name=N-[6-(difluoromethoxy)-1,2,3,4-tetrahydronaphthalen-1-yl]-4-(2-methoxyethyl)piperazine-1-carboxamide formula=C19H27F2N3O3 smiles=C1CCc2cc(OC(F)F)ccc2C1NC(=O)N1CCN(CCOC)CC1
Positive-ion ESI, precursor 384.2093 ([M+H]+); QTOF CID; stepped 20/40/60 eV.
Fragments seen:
BIG PEAKS (over 30%): 145.1346 [C7H17N2O+]
MID-SIZE PEAKS (5 to 30%): 197.0779 [C11H11F2O+],113.1083 [C6H13N2+],147.0814,84.0810 [C5H10N+]
SMALL PEAKS (up to 5%): 129.0708,102.0921 [C5H12NO+]
CCS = 186.8
